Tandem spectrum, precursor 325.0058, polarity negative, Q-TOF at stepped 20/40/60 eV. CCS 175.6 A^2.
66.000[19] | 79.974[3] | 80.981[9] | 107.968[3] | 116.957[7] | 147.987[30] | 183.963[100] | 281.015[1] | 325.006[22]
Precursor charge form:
[M-H]-
Predicted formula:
C13H11ClN2O4S
Precursor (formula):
C13H10ClN2O4S-
Inferred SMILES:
O=C(O)C1CCN(C(=O)c2cc(-c3ccc(Cl)s3)on2)C1
